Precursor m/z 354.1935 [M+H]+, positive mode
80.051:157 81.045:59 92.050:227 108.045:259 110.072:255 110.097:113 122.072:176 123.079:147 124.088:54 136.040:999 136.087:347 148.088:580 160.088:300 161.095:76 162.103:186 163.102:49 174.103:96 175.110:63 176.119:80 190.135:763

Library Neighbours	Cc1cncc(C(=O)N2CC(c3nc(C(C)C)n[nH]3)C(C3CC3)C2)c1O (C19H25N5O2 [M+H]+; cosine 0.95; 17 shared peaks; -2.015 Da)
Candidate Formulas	C19H23N5O2 (+3.0 ppm), C11H27N7O4S (+4.8 ppm), C17H22F3N5 (+9.9 ppm); 34 CHNOPSFCl formulas within 10 ppm
Formula	C19H23N5O2
Fragments	190.135 C11H16N3+, 160.088 C9H10N3+, 148.088 C8H10N3+, 136.087 C7H10N3+, 136.040 C7H6NO2+
Smiles	Cc1cncc(C(=O)N2CC(c3nc(C4CC4)n[nH]3)C(C3CC3)C2)c1O
Instrument	Bruker timsTOF Pro 2
Collision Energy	60 eV
Ccs	186.8
